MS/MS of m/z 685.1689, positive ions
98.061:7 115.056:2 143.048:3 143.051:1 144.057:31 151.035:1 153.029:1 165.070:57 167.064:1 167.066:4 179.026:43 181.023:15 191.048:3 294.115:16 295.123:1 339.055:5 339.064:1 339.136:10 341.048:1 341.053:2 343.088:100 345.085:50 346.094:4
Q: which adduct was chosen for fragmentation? [2M+H]+. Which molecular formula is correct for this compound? C15H19ClN2O3S. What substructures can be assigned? amide; sulfonamide; benzene ring; pyrrolidine; aryl chloride. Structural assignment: CS(=O)(=O)NC1CCN(C(=O)C2CC2c2ccc(Cl)cc2)C1. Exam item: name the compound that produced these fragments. N-{1-[2-(4-chlorophenyl)cyclopropanecarbonyl]pyrrolidin-3-yl}methanesulfonamide. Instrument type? Bruker timsTOF Pro 2. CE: stepped 20/40/60 eV. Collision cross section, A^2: 253.8.
